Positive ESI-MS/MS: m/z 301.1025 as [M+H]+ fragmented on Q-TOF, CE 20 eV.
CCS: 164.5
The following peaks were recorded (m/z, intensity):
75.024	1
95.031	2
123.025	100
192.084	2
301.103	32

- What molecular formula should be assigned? C13H17FN2O3S
- Top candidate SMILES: CCNS(=O)(=O)C1CCN(C(=O)c2ccc(F)cc2)C1
